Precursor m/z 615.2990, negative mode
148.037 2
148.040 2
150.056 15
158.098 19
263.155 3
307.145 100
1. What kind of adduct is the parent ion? [2M-H]-
2. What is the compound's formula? C19H20N2O2
3. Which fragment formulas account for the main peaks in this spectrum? 307.145 C19H19N2O2-; 158.098 C11H12N-; 150.056 C8H8NO2-
4. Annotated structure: c1(CNCc2ccc(C(=O)O)cc2)cc2c(C)cc(C)cc2[nH]1
5. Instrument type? Bruker timsTOF Pro 2
6. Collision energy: 40 eV
7. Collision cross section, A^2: 254.3
